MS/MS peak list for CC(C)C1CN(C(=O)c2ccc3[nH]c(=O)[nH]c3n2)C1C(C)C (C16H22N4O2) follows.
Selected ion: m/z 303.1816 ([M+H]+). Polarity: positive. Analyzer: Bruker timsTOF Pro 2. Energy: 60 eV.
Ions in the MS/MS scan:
+++, 30-100%: 134.035 [C6H4N3O+]
++, 5-30%: 79.030,106.040 [C5H4N3+],107.024,152.046
+, 0-5%: 80.014,162.030 [C7H4N3O2+]
